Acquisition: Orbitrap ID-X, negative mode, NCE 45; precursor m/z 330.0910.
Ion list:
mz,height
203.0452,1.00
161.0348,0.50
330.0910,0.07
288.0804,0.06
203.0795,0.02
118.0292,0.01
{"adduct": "[M-H]-", "candidate_formulas": "C9H20ClFN5O3P (+1.9 ppm), C16H17N3O3S (-2.4 ppm), C16H14F5NO (-3.9 ppm), C24H13NO (-4.3 ppm), C9H22N3O6PS (+4.8 ppm); 34 CHNOPSFCl formulas within 5 ppm", "formula": "C16H17N3O3S", "fragments": "288.0804 C14H14N3O2S-", "smiles": "CC(=O)Oc1cccc(C(=O)Nc2nnc(C3CCCC3)s2)c1"}
